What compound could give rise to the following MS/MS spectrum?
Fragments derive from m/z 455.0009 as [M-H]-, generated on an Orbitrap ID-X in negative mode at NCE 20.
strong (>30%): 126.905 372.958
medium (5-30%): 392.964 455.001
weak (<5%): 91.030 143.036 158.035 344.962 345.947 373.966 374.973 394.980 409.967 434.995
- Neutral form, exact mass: 456.0095
- Calculated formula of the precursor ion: C16H13FIN4O3-
- Fragment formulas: 392.964 C14H7FIN4O-, 372.958 C14H6IN4O-, 126.905 I-
- Ion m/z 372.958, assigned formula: C14H6IN4O-
- Which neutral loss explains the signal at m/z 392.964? C2H6O2
- Are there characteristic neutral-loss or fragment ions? 126.905 = iodide
- What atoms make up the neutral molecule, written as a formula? C16H14FIN4O3
- Number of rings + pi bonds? 11
- What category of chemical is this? Imidazopyridines
- Substructures: amide, alcohol, aniline nitrogen, benzene ring, pyridine, imidazole, aryl fluoride
- Deduced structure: O=C(NOCCO)c1ccc2cncn2c1Nc1ccc(I)cc1F
